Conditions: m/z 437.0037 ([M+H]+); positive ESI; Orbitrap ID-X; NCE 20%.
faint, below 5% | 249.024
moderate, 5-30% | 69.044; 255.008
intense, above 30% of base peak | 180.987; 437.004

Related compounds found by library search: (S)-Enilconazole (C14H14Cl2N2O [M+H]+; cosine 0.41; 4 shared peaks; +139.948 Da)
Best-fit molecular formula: C20H15Cl3N2OS
Which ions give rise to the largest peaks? 255.008 C11H9Cl2N2O+; 180.987 C9H6ClS+; 69.044 C3H5N2+
In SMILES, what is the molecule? Clc1ccc(C(Cn2ccnc2)OCc2csc3c(Cl)cccc23)c(Cl)c1
Proper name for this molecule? Sertaconazole
